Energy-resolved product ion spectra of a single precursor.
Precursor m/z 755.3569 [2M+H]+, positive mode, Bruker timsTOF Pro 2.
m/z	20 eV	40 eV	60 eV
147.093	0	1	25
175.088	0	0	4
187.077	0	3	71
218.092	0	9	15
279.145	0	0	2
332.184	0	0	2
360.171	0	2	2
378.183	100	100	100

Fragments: 378.183 C22H24N3O3+, 218.092 C11H12N3O2+, 187.077 C12H11O2+, 147.093 C9H11N2+
Formula: C22H23N3O3
Smiles: c1cc(C)c2c(C)c(C(=O)NC3CCCN(c4cccnc4)C3=O)oc2c1C
Name: 3,4,7-trimethyl-N-[2-oxo-1-(pyridin-3-yl)piperidin-3-yl]-1-benzofuran-2-carboxamide
